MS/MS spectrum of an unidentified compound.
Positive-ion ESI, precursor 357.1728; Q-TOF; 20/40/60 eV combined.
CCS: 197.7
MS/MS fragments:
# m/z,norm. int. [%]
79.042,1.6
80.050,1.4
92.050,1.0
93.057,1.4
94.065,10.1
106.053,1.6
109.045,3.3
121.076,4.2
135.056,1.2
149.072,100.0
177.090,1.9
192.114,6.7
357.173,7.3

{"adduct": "[M+H]+", "neutral_mass": "356.1649", "precursor_ion": "C19H22FN4O2+", "fragments": "192.114 C10H14N3O+; 121.076 C7H9N2+; 109.045 C7H6F+", "diagnostic_ions": "109.045 = fluorobenzyl", "formula": "C19H21FN4O2", "rdbe": "11", "groups": "amide; lactam; benzene ring; pyridine; aryl fluoride", "smiles": "O=C(NC1CCN(Cc2ccc(F)cc2)C1=O)c1ccc(N(C)C)nc1", "name": "6-(dimethylamino)-N-{1-[(4-fluorophenyl)methyl]-2-oxopyrrolidin-3-yl}pyridine-3-carboxamide"}
